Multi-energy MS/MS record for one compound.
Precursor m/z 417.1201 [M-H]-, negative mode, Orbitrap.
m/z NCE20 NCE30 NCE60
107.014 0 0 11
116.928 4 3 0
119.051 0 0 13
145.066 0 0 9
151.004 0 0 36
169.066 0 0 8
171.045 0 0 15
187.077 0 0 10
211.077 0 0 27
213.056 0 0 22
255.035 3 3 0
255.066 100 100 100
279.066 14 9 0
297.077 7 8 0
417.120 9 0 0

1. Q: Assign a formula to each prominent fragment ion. 279.066 C17H11O4-, 255.066 C15H11O4-, 213.056 C13H9O3-, 211.077 C14H11O2-, 151.004 C7H3O4-, 119.051 C8H7O-, 107.014 C6H3O2-
2. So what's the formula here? C21H22O9
3. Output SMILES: O=C1CC(c2ccccc2)Oc2cc(OC3OC(CO)C(O)C(O)C3O)cc(O)c21
4. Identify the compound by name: Pinocembrin-7-O-D-glucoside
5. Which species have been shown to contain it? Viscum articulatum, Viscum coloratum
